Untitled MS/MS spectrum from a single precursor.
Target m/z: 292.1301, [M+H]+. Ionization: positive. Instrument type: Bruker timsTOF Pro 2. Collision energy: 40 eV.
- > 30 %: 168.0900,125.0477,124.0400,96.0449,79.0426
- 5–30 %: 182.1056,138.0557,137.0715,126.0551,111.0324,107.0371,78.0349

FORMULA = C14H17N3O4
SMILES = COc1ncccc1OCc1nnc(C2CCCOC2)o1
